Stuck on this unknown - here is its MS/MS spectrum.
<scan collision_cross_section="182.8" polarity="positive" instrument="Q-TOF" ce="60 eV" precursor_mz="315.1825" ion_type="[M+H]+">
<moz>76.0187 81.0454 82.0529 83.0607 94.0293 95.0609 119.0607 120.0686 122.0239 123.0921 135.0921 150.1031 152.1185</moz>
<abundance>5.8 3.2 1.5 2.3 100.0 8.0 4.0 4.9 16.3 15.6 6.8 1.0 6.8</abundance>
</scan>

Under [M+H]+, neutral M equals 315.1825 - 1.0073 = 314.1752 Da.
Exam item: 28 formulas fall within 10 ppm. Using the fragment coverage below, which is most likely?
C14H23FN4O3 -0.6 ppm, 100%
C15H27N2O3P -2.2 ppm, 96%
C17H22N4O2 +3.0 ppm, 100%
C12H23ClN8 +5.7 ppm, 91%
C14H26N4O2S -7.7 ppm, 100%
Coverage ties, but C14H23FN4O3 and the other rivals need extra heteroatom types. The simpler C17H22N4O2 is right (+3.0 ppm; RDBE 9).
Main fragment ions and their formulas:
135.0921 C8H11N2+, loss of C9H12N2O2
123.0921 C7H11N2+, loss of C10H12N2O2
122.0239 C6H4NO2+, loss of C11H19N3
95.0609 C5H7N2+, loss of C12H16N2O2
94.0293 C5H4NO+, loss of C12H19N3O
Observed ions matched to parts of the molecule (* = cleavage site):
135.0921 *CCCC(C*)c1ncc[nH]1
122.0239 *Oc1cncc(C(*)=O)c1
94.0293 *Oc1cncc(*)c1
Annotation: c1ncc(C(=O)N2CCCC(c3ncc[nH]3)C2)cc1OC(C)C, C17H22N4O2
